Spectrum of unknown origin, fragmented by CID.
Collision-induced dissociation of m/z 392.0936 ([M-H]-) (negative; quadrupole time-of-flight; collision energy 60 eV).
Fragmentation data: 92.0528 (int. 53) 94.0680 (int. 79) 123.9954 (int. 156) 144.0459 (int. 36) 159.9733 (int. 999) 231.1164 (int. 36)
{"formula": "C19H21Cl2N3O2", "name": "N-(2,4-dichlorophenyl)-1-(1,2-dimethyl-1H-pyrrole-3-carbonyl)piperidine-2-carboxamide", "smiles": "Cc1c(C(=O)N2CCCCC2C(=O)Nc2ccc(Cl)cc2Cl)ccn1C"}
